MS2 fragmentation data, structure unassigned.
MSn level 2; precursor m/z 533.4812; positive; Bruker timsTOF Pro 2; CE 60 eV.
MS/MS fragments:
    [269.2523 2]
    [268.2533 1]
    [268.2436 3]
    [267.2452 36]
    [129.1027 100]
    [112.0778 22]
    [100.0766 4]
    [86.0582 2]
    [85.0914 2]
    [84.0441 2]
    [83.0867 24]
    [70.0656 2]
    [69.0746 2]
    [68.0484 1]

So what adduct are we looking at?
[2M+H]+
Elemental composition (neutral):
C16H30N2O
Anyone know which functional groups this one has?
lactam; secondary amine
Deduced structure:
CC1(C)CC(NCCC2CCC(=O)N2)CC(C)(C)C1
